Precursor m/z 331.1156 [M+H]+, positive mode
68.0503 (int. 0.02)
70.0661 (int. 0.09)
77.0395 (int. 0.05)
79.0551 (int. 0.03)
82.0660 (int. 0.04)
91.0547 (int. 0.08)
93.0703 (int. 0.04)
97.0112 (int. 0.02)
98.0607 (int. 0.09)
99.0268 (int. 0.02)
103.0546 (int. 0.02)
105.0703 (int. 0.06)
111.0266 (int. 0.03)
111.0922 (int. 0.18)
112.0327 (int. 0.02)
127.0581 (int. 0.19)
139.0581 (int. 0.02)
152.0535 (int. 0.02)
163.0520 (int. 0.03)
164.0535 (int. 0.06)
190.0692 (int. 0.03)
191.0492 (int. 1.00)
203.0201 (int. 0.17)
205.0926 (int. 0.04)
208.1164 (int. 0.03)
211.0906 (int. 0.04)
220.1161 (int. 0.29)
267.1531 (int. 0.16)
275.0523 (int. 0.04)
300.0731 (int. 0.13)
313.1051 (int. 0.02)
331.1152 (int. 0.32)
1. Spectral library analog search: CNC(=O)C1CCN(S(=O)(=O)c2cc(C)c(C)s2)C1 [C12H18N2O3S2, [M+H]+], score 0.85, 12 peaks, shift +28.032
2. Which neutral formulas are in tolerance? C14H22N2O3S2 (+3.5 ppm), C16H20F2O3S (-5.4 ppm), C16H23ClO3S (+8.1 ppm), C16H18ClF3N2 (-8.3 ppm); 71 CHNOPSFCl formulas within 10 ppm
3. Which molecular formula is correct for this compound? C14H22N2O3S2
4. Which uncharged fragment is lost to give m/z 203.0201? C6H12N2O
5. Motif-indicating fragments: 70.0661 = pyrrolinium (proline/pyrrolidine immonium)
6. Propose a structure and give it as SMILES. CNC(=O)C1CCN(S(=O)(=O)c2ccc(C(C)(C)C)s2)C1
7. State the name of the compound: 1-[(5-tert-butylthiophen-2-yl)sulfonyl]-N-methylpyrrolidine-3-carboxamide
8. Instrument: Bruker timsTOF Pro 2
9. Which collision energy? stepped 20/40/60 eV
